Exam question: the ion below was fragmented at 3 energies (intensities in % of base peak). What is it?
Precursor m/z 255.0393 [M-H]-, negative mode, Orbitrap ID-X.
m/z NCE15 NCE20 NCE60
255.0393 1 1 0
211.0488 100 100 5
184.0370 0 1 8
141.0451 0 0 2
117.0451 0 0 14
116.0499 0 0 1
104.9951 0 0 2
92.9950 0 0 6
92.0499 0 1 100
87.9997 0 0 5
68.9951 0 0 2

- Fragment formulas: 211.0488 C10H6F3N2-
- Based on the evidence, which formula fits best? C11H7F3N2O2
- Enter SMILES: O=C(O)c1cnn(-c2ccccc2)c1C(F)(F)F
